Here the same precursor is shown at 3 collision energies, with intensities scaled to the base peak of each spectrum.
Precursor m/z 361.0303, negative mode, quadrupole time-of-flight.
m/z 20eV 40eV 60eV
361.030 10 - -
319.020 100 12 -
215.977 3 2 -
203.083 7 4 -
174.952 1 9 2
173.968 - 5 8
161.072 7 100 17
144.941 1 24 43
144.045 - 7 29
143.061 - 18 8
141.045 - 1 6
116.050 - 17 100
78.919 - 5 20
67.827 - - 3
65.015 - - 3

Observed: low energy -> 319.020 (C13H12BrN4O-) base peak; high energy -> 116.050 (C8H6N-) base peak.
{"adduct": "[M-H]-", "formula": "C15H15BrN4O2", "smiles": "CC(=O)N1c2ccccc2CC1C(=O)NCc1[nH]ncc1Br"}
